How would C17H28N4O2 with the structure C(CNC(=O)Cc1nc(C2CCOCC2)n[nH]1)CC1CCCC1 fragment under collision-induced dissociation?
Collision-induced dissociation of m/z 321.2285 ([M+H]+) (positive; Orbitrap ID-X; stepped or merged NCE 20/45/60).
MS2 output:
Product m/z | I(rel) | assignment
---: | ---: | ---:
55.0540 | 11 | C4H7+
68.0492 | 8 | C4H6N+
69.0696 | 77 | C5H9+
83.0475 | 7 | C3H5N3+
95.0125 | 9 | 
105.0695 | 9 | 
111.1167 | 7 | C8H15+
122.0710 | 39 | C6H8N3+
128.1433 | 22 | C8H18N+
135.0802 | 23 | C9H11O+
148.0867 | 7 | C8H10N3+
166.0976 | 12 | C8H12N3O+
176.0820 | 7 | C9H10N3O+
184.1082 | 19 | 
193.1086 | 12 | C9H13N4O+
194.0925 | 25 | C9H12N3O2+
220.1332 | 7 | 
321.2280 | 100 | C17H29N4O2+
